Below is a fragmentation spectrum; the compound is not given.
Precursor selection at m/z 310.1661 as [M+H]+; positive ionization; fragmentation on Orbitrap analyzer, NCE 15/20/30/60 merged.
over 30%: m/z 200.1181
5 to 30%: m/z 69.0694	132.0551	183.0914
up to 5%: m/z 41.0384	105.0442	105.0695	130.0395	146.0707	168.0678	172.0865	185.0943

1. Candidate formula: C17H19N5O
2. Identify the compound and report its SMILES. Cc1ccc(OCC2CCN(c3ncccc3C#N)CC2)nn1
